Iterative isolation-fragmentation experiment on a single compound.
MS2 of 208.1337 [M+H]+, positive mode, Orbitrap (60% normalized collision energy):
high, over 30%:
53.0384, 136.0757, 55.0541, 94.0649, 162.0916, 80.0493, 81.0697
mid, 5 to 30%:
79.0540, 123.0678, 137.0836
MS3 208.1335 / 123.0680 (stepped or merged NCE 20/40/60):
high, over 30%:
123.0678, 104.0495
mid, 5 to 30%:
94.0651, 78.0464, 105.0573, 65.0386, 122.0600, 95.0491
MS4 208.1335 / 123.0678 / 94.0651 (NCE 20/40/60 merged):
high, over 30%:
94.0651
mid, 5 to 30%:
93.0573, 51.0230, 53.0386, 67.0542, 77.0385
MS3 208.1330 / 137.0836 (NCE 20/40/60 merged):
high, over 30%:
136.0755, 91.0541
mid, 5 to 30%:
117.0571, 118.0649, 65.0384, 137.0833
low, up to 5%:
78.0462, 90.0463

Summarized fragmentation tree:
C12H18NO2+, minus C5H9O gives C7H9NO+, minus CHO gives C6H8N+
C12H18NO2+, minus C4H7O gives C8H11NO+
- Elemental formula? C12H17NO2
- Based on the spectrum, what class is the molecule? Hydropyridines
- Which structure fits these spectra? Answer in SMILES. n1(O)c(C2CCCCC2)cc(C)cc1=O
- Proposed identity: Ciclopirox
